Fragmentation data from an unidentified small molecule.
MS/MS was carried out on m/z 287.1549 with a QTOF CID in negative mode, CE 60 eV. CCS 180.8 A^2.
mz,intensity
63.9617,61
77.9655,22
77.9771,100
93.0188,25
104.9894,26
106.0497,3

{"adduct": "[M-H]-", "formula": "C12H24N4O2S", "smiles": "CC(NS(=O)(=O)CC(C)C(C)(C)C)c1nncn1C"}
